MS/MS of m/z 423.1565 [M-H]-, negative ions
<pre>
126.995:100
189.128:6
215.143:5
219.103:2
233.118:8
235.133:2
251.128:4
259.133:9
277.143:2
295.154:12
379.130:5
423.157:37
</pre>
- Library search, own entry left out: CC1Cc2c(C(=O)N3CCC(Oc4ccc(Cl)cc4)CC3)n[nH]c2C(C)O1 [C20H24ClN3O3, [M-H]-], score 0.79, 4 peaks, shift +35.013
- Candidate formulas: C14H26FN6O6P (+0.5 ppm), C15H25F5N2O6 (+1.2 ppm), C26H23F3O2 (-2.9 ppm), C22H29ClO6 (-3.5 ppm), C21H29FN2O2S2 (-3.9 ppm); 93 CHNOPSFCl formulas within 5 ppm
- Formula: C22H29ClO6
- Can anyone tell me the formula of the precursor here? C22H28ClO6-
- Give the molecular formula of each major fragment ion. 379.130 C20H24ClO5-, 295.154 C16H23O5-, 259.133 C16H19O3-, 251.128 C14H19O4-, 233.118 C14H17O3-, 215.143 C15H19O-, 189.128 C13H17O-, 126.995 C6H4ClO-
- What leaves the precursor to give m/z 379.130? C2H4O
- Chemical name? cloprostenol
- Resolved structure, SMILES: C(Oc1cccc(Cl)c1)C(O)C=CC1C(O)CC(O)C1CC=CCCCC(=O)O
- MS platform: Orbitrap ID-X
- Energy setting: merged NCE 20/30/60
